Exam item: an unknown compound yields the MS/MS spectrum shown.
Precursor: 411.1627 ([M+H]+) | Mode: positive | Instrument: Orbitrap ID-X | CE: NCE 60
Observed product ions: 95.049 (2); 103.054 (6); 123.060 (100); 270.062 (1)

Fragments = 123.060 C8H8F+, 103.054 C8H7+
Formula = C22H20F2N4O2
Rdbe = 14
Smiles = Cc1cc(CNC(=O)c2cc(C(=O)NCc3ccc(F)c(C)c3)ncn2)ccc1F
